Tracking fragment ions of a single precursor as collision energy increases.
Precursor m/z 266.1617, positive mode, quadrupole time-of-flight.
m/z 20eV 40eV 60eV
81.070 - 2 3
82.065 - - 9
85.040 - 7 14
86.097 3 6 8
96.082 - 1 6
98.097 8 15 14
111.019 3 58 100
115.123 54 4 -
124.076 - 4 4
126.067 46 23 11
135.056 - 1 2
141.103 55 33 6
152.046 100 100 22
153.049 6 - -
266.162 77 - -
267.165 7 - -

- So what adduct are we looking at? [M+H]+
- Give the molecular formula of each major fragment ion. 152.046 C6H6N3O2+; 141.103 C7H13N2O+; 126.067 C5H8N3O+; 115.123 C6H15N2+; 98.097 C6H12N+; 85.040 C3H5N2O+
- Best-fit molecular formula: C12H19N5O2
- Compound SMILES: COc1cc(NC(=O)NC2CCNC2(C)C)ncn1
